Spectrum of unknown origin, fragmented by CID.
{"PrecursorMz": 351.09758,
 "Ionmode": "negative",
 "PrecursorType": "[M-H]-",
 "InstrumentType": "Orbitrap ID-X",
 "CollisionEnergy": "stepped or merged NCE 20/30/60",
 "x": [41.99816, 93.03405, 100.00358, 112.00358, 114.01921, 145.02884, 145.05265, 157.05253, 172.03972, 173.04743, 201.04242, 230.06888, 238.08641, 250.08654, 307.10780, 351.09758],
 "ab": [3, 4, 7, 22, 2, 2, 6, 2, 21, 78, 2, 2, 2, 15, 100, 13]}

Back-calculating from [M-H]-, 351.09758 + 1.0073 yields a neutral mass of 352.1049 Da.
Against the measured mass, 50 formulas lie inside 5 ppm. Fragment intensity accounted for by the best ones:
C17H18F2N2O2S -2.4 ppm, 100%
C8H20F3N6O2PS -2.7 ppm, 100%
C19H16N2O5 -3.0 ppm, 100%
Coverage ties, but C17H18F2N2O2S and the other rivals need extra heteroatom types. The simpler C19H16N2O5 is right (-3.0 ppm; RDBE 13).
Given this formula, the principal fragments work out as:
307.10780 C18H15N2O3-, loss of carbon dioxide (CO2)
250.08654 C16H12NO2-, loss of C3H3NO3
173.04743 C10H7NO2-, loss of C9H8NO3
172.03972 C10H6NO2-, loss of C9H9NO3
145.05265 C9H7NO-, loss of C10H8NO4
100.00358 C3H2NO3-, loss of C16H13NO2
93.03405 C6H5O-, loss of C13H10N2O4
What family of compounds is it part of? Carboxylic acids and derivatives / Amino acids, peptides, and analogues
Our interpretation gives Roxadustat (C19H16N2O5): c1(Oc2ccccc2)ccc2c(O)c(C(=O)NCC(=O)O)nc(C)c2c1
